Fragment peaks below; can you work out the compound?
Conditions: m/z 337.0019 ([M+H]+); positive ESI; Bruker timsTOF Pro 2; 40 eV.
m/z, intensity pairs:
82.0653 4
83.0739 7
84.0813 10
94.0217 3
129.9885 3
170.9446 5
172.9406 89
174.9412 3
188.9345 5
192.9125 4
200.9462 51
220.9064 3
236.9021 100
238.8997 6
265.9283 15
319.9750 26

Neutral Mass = 335.9943
Precursor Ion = C11H15BrFN2O2S+
Fragments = 319.9750 C11H12BrFNO2S+, 265.9283 C7H6BrFNO2S+, 236.9021 C6H3BrFO2S+, 172.9406 C6H3BrF+, 84.0813 C5H10N+
Formula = C11H14BrFN2O2S
Smiles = NCC1CCCN1S(=O)(=O)c1cc(Br)ccc1F
